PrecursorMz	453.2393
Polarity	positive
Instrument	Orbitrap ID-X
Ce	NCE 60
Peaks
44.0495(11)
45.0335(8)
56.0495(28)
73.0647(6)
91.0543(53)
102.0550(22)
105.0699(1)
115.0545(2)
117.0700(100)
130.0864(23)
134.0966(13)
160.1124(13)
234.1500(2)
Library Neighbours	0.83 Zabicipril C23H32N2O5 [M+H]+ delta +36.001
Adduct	[M+H]+
Formula	C26H32N2O5
Smiles	CCOC(=O)C(CCc1ccccc1)NC(C)C(=O)N(CC(=O)O)C1Cc2ccccc2C1
Name	Delapril
